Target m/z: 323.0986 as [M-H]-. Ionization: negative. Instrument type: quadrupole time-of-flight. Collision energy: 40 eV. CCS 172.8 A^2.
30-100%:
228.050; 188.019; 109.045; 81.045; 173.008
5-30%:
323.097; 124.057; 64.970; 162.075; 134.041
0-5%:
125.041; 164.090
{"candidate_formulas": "C14H17FN4O2S (+0.8 ppm), C19H14F2N2O (-4.8 ppm), C9H17F5N4OS (+4.8 ppm); 62 CHNOPSFCl formulas within 10 ppm", "formula": "C14H17FN4O2S", "precursor_ion": "C14H16FN4O2S-", "fragments": "188.019 C7H7FNO2S-; 173.008 C7H6FO2S-; 109.045 C7H6F-; 81.045 C4H5N2-; 64.970 HO2S-", "smiles": "Cc1c(F)cccc1S(=O)(=O)NCc1nnc(C)n1C1CC1"}
